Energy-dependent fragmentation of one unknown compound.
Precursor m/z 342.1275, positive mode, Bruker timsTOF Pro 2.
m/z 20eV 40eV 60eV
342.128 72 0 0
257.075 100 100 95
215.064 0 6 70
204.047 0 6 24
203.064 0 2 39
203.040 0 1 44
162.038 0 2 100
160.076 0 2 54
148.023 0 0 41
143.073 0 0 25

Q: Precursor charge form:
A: [M+H]+
Q: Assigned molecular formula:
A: C18H19N3O2S
Q: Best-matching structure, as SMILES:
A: C1CC(=O)N(CCc2nc(-c3ccc4c(c3)CCC(=O)N4)cs2)C1
